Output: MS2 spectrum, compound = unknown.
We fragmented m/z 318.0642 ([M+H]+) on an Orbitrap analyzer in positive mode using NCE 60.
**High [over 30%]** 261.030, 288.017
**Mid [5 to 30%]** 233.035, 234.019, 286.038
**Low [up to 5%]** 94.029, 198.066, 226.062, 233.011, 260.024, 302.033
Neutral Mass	317.0567
Formula	C15H12ClN3O3
Smiles	COc1c(Cl)cc(-c2nc3ncccc3o2)cc1NC(C)=O
